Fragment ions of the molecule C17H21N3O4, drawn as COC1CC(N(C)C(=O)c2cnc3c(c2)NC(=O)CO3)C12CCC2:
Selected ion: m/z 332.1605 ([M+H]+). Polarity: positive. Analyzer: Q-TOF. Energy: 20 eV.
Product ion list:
small [up to 5%] at m/z 125.0973 [C8H13O+], 91.0553 [C7H7+].
medium [5 to 30%] at m/z 93.0700 [C7H9+], 300.1338 [C16H18N3O3+], 208.0721 [C9H10N3O3+].
large [over 30%] at m/z 177.0296 [C8H5N2O3+], 332.1608 [C17H22N3O4+].
CCS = 185.2
